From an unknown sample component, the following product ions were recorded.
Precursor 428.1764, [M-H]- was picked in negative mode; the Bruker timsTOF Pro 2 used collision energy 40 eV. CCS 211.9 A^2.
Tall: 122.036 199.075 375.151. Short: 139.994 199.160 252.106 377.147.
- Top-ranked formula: C21H27N5O3S
- Which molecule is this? N-[1-(2-cyanoethyl)-3-methyl-1H-pyrazol-5-yl]-4-[cyclohexyl(methyl)sulfamoyl]benzamide
- Can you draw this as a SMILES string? Cc1cc(NC(=O)c2ccc(S(=O)(=O)N(C)C3CCCCC3)cc2)n(CCC#N)n1
